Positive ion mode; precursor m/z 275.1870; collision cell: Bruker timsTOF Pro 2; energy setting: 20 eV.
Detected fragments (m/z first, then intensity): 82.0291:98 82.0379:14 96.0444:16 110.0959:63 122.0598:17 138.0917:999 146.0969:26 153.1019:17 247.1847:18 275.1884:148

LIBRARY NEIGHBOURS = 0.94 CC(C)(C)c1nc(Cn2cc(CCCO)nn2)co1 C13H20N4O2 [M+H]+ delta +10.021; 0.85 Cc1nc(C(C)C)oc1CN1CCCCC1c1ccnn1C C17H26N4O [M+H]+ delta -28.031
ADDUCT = [M+H-NH3]+
NEUTRAL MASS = 291.2059
FORMULA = C15H25N5O
SMILES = CC(C)(C)c1nc(Cn2cc(C(N)C(C)(C)C)nn2)co1
